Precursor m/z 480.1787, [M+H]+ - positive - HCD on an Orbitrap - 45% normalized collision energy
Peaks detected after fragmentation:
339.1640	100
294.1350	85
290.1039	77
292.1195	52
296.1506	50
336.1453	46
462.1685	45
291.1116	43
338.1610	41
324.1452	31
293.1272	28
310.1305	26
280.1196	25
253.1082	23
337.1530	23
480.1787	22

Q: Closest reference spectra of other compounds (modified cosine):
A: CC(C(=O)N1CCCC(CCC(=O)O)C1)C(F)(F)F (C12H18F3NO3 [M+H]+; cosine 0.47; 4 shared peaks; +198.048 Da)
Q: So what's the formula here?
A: C25H26ClN5O3
Q: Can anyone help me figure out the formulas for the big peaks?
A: 462.1685 C25H25ClN5O2+, 338.1610 C18H20N5O2+, 336.1453 C18H18N5O2+, 324.1452 C17H18N5O2+, 296.1506 C16H18N5O+, 294.1350 C16H16N5O+, 292.1195 C16H14N5O+, 290.1039 C16H12N5O+
Q: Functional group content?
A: alcohol; aniline nitrogen; benzene ring; pyridine; morpholine; imidazole; aryl chloride
Q: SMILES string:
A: Cc1cc(N2CCOCC2)cc2[nH]c(-c3c(NCC(O)c4cccc(Cl)c4)cc[nH]c3=O)nc12
